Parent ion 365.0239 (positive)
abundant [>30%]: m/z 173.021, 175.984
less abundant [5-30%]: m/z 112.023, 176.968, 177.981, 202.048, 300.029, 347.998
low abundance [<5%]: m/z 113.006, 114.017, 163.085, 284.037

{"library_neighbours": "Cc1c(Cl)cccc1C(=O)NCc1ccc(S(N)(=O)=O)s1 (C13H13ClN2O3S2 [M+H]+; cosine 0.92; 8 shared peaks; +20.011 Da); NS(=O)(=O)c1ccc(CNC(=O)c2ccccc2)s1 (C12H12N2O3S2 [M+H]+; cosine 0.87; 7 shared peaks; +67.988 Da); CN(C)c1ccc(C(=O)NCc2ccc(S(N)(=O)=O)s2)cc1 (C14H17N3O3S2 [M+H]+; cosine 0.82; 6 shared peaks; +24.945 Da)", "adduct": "[M+H]+", "formula": "C13H11F3N2O3S2", "fragments": "347.998 C13H9F3NO3S2+; 202.048 C9H7F3NO+; 175.984 C5H6NO2S2+", "smiles": "NS(=O)(=O)c1ccc(CNC(=O)c2cccc(C(F)(F)F)c2)s1", "name": "N-[(5-sulfamoylthiophen-2-yl)methyl]-3-(trifluoromethyl)benzamide", "instrument": "Bruker timsTOF Pro 2", "collision_energy": "20 eV", "ccs": "184.9"}
